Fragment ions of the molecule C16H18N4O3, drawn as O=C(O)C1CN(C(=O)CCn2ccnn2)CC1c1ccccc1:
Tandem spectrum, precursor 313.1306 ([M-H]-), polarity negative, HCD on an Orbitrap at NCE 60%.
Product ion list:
low abundance (<5%) | 41.9981 [CNO-] 115.0547 [C9H7-] 111.0559 190.0866 [C11H12NO2-]
less abundant (5-30%) | 70.0293 [C3H4NO-]
abundant (>30%) | 68.0249 [C2H2N3-] 117.0704 [C9H9-]
